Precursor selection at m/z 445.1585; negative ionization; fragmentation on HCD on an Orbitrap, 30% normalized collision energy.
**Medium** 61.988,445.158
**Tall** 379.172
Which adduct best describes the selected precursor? [M+Cl]-
Formulas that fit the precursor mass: C19H36FO2PS2 (+3.1 ppm), C22H28F2O5 (-3.4 ppm), C15H29Cl2FN8 (+3.6 ppm), C18H32F2N2O2S2 (+4.3 ppm); 58 CHNOPSFCl formulas within 5 ppm
Provide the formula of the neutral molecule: C22H28F2O5
Predicted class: Hydroxysteroids
Which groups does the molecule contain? ketone; alcohol; steroid-type tetracycle
Any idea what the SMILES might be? CC1CC2C3CC(F)C4=CC(=O)C=CC4(C)C3(F)C(O)CC2(C)C1(O)C(=O)CO
